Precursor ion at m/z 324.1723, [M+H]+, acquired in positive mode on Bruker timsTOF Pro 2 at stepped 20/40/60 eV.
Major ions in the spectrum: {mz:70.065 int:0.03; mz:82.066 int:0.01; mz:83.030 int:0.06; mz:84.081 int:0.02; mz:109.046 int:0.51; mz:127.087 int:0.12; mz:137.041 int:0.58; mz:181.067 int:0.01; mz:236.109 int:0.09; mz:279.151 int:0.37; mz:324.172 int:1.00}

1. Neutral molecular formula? C16H22FN3O3
2. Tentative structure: Cc1ccc(F)cc1C(=O)N1CCOC(CN(C)CC(N)=O)C1
